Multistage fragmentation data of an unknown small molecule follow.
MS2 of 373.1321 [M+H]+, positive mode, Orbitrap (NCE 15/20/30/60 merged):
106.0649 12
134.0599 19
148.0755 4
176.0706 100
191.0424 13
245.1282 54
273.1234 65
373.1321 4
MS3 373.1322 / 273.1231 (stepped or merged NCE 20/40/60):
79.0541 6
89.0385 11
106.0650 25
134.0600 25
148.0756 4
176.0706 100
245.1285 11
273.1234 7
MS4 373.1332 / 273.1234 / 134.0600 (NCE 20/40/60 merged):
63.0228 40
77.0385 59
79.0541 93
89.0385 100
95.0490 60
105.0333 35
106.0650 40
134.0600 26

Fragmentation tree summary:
C18H21N4O3S+, minus C3H4N2S gives C15H17N2O3+, minus C7H9NO2 gives C8H8NO+
formula: C18H20N4O3S
smiles: c1cc(C(=O)N2CCCC2C(=O)Nc2nccs2)ccc1CNC(C)=O
